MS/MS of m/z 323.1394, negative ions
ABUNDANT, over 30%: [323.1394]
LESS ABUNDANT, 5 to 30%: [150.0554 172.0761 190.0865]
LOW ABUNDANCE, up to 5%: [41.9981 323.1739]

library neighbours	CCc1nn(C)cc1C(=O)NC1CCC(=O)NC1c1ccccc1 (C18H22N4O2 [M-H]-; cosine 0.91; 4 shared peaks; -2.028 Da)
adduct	[M-H]-
candidate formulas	C19H20N2O3 (-2.2 ppm), C12H17FN8O2 (+2.5 ppm), C11H22ClFN6O2 (-3.1 ppm), C13H25ClN2O5 (+4.6 ppm); 21 CHNOPSFCl formulas within 5 ppm
formula	C19H20N2O3
smiles	O=C1CCC(NC(=O)c2cccc(OC)c2)C(c2ccccc2)N1
name	rac-3-methoxy-N-[(2R,3S)-6-oxo-2-phenylpiperidin-3-yl]benzamide
instrument	Orbitrap ID-X
collision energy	20% (normalized)
